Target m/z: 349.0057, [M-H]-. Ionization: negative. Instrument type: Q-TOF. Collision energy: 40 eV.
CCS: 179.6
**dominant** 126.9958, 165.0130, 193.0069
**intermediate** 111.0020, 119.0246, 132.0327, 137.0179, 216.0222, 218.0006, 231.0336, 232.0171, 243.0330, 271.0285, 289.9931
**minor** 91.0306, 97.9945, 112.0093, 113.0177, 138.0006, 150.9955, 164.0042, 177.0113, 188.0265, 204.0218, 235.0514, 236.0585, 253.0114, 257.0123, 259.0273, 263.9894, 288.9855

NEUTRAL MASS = 350.0128
FORMULA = C15H11ClN2O4S
PRECURSOR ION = C15H10ClN2O4S-
SMILES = O=C(NCc1nc(C(=O)O)cs1)C1=Cc2cc(Cl)ccc2OC1
